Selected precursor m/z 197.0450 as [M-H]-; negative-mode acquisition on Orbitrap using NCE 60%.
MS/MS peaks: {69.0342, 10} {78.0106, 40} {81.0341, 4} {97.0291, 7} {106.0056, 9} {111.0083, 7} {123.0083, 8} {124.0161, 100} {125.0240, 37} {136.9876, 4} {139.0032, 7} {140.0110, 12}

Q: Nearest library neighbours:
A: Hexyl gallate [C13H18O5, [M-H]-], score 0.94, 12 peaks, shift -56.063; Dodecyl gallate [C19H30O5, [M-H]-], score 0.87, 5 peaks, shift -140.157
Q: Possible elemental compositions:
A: C7H12F2O2S (-1.7 ppm), C9H10O5 (-2.8 ppm), C5H6F4N4 (-2.9 ppm); 4 CHNOPSFCl formulas within 5 ppm
Q: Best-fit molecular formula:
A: C9H10O5
Q: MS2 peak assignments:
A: 125.0240 C6H5O3-; 124.0161 C6H4O3-; 78.0106 C5H2O-
Q: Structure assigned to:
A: Ethyl gallate
Q: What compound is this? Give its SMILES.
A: CCOC(=O)c1cc(O)c(O)c(O)c1
Q: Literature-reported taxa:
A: Terminalia chebula, Haematoxylum campechianum and others
